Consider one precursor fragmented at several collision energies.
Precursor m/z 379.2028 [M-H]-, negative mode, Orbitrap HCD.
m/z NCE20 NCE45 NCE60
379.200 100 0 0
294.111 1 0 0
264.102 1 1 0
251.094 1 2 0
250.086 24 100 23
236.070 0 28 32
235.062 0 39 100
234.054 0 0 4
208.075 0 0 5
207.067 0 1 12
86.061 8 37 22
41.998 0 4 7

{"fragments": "250.086 C16H12NO2-, 86.061 C4H8NO-", "formula": "C23H28N2O3", "smiles": "CCOc1ccc(C(CNC(=O)C(C)C)c2c[nH]c3ccccc23)cc1OC"}
